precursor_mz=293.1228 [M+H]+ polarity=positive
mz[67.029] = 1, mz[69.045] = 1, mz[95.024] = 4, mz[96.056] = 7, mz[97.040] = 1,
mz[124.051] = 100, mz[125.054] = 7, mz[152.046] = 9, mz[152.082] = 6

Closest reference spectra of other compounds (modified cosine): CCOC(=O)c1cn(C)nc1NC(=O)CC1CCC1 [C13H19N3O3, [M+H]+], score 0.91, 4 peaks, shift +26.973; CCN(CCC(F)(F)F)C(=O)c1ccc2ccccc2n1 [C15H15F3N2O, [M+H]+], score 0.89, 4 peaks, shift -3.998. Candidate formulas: C8H17ClN8O2 (-2.7 ppm), C11H15F3N4O2 (+2.8 ppm), C10H19F3O6 (+7.4 ppm), C16H20O3S (+7.6 ppm); 25 CHNOPSFCl formulas within 10 ppm. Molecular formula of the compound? C11H15F3N4O2. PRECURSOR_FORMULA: C11H16F3N4O2+. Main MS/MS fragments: 152.082 C7H10N3O+; 152.046 C6H6N3O2+; 124.051 C5H6N3O+; 96.056 C4H6N3+; 95.024 C4H3N2O+. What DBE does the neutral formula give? 5. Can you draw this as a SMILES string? CCOc1cncc(NCC(=O)N(C)CC(F)(F)F)n1. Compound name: 2-[(6-ethoxypyrazin-2-yl)amino]-N-methyl-N-(2,2,2-trifluoroethyl)acetamide. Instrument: Bruker timsTOF Pro 2. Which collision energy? 40 eV. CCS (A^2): 166.5.
